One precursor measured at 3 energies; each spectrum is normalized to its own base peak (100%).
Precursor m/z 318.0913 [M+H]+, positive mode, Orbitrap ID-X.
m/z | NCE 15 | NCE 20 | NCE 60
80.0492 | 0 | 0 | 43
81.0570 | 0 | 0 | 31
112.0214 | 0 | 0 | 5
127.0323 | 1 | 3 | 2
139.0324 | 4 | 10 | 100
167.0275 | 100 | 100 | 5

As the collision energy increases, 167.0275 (C7H7N2OS+) gives way to 139.0324 (C6H7N2S+) as the dominant ion.
Fragments	167.0275 C7H7N2OS+; 139.0324 C6H7N2S+
Formula	C15H15N3O3S
Smiles	COC(=O)c1ccccc1NC(=O)CSc1nccc(C)n1
Name	methyl 2-({[(4-methyl-2-pyrimidinyl)thio]acetyl}amino)benzoate
